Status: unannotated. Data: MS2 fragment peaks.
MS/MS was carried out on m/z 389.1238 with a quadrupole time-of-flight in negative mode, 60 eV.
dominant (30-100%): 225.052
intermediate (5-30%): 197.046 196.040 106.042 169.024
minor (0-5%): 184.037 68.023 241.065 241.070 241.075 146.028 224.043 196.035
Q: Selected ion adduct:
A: [M-H]-
Q: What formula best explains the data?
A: C19H17F3N4O2
Q: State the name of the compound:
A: 2-(2-methoxyphenyl)-N-[(4H-1,2,4-triazol-3-yl)[3-(trifluoromethyl)phenyl]methyl]acetamide
Q: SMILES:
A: COc1ccccc1CC(=O)NC(c1cccc(C(F)(F)F)c1)c1nnc[nH]1
